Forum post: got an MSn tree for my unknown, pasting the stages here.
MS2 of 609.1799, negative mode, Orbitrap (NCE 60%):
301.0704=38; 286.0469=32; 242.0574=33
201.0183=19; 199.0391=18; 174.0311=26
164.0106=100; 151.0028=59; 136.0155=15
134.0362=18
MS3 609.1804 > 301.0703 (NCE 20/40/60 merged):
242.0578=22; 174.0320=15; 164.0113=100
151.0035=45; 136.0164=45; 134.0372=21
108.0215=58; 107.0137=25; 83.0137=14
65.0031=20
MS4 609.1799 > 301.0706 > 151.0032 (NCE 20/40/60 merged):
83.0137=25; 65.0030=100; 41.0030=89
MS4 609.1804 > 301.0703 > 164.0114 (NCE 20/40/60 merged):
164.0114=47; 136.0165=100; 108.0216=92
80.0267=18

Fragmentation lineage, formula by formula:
C28H33O15- -(C12H20O9)-> C16H13O6- -(C9H10O2)-> C7H3O4-
C28H33O15- -(C12H20O9)-> C16H13O6- -(C8H9O2)-> C8H4O4-
adduct: [M-H]-
formula: C28H34O15
class: Phenylpropanoids and polyketides > Flavonoids > Flavonoid glycosides
name: hesperidin
smiles: COc1ccc(C2CC(=O)c3c(O)cc(OC4OC(COC5OC(C)C(O)C(O)C5O)C(O)C(O)C4O)cc3O2)cc1O
